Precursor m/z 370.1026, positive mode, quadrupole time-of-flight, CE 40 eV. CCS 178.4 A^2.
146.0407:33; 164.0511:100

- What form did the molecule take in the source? [M+H]+
- Which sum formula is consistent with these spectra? C19H16FN3O2S
- Note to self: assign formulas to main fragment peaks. 164.0511 C9H7FNO+; 146.0407 C9H5FN+
- Structure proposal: N#CCCSc1ccccc1NC(=O)C1CC(=O)Nc2cc(F)ccc21
